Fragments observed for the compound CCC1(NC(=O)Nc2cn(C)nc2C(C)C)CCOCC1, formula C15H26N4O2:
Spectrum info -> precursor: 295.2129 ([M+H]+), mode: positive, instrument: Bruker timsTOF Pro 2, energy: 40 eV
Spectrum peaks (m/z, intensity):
m/z;abundance;Annotation
81.0459;0.03;C4H5N2+
95.0863;0.02;C7H11+
96.0564;0.04;C4H6N3+
98.0720;0.03;C4H8N3+
109.0772;0.03;C6H9N2+
123.0924;0.03;C7H11N2+
124.0514;1.00;C5H6N3O+
141.0781;0.12;C5H9N4O+
166.0985;0.84;C8H12N3O+
183.1246;0.03;C8H15N4O+
